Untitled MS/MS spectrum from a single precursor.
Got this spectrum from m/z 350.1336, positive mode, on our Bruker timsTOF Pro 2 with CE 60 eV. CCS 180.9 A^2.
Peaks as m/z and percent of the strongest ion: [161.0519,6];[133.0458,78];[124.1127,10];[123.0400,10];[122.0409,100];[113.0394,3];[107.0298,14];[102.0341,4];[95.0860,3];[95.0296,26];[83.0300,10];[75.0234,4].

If [M+H]+ is correct, the neutral compound is 350.1336 - 1.0073 = 349.1263 Da.
73 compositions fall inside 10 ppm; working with C17H20FN3O2S (+0.9 ppm; RDBE 9).
Peak-by-peak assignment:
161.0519 C9H6FN2+, loss of C8H15NO2S
124.1127 C8H14N+, loss of C9H7FN2O2S
95.0296 C6H4F+, loss of C11H17N3O2S
75.0234 C6H3+, loss of C11H18FN3O2S
Structure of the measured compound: 2-{[1-(2-fluorophenyl)-1H-pyrazol-4-yl]sulfonyl}-2-azaspiro[4.4]nonane, C17H20FN3O2S, O=S(=O)(c1cnn(-c2ccccc2F)c1)N1CCC2(CCCC2)C1.
